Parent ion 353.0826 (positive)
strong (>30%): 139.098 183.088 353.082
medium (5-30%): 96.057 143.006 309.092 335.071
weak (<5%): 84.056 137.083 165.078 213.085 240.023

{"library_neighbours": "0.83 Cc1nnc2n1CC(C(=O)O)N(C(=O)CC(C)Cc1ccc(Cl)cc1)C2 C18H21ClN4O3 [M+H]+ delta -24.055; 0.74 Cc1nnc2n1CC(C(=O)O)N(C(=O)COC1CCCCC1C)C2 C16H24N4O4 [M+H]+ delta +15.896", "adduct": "[M+H]+", "formula": "C15H14ClFN4O3", "rdbe": "10", "groups": "carboxylic acid; amide; benzene ring; aryl fluoride; aryl chloride", "smiles": "c1(CC(=O)N2Cc3nnc(C)n3CC2C(=O)O)c(F)cccc1Cl", "instrument": "Bruker timsTOF Pro 2", "collision_energy": "20 eV", "ccs": "176.9"}
